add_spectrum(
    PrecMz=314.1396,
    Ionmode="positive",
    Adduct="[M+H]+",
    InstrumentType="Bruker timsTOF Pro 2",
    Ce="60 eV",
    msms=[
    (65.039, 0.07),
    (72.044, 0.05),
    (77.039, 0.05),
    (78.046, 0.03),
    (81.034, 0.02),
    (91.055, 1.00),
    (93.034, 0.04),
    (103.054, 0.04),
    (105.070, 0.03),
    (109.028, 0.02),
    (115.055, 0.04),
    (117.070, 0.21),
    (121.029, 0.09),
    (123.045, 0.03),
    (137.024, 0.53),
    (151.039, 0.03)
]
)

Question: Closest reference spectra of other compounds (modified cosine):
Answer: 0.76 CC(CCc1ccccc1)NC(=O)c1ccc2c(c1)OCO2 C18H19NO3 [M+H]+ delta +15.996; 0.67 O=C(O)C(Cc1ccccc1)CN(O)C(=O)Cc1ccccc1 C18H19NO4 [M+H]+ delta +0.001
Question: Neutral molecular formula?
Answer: C18H19NO4
Question: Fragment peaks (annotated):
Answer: 137.024 C7H5O3+, 121.029 C7H5O2+, 117.070 C9H9+, 91.055 C7H7+, 65.039 C5H5+
Question: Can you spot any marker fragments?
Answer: 91.055 = benzyl/tropylium; 77.039 = phenyl
Question: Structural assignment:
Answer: CC(CNC(=O)COc1ccc2c(c1)OCO2)c1ccccc1
